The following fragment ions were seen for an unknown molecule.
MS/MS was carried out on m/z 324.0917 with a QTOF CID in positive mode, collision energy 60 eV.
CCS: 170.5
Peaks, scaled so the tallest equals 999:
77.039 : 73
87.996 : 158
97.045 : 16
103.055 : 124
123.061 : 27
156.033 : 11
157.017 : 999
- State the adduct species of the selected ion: [M+H]+
- Which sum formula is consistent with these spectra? C15H15ClFN3O2
- Which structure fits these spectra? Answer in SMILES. c1(Cl)c(C(=O)NC2COc3ccc(F)cc3C2)nn(C)c1C
